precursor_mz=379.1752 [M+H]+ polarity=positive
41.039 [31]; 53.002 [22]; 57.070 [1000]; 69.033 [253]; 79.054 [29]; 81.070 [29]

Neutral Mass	378.1679
Formula	C20H26O7
Rdbe	8
Np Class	Terpenoids; Sesquiterpenoids; Germacrane sesquiterpenoids
Groups	ester, lactone, ketone, alcohol
Smiles	C=C1C(=O)OC2C1CC(=O)C(C)C(O)(C(=O)C=CC)C2OC(=O)C(C)CC
Reported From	Ratibida columnifera
Instrument	Orbitrap ID-X
Collision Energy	NCE 60
